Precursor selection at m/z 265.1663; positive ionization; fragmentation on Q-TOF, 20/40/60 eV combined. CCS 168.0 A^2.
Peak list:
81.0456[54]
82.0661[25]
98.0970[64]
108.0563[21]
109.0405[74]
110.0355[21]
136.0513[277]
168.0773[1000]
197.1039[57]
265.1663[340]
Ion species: [M+H]+. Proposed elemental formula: C13H20N4O2. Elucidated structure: COCCn1cc(NC(=O)N2CC=C(C)CC2)cn1.
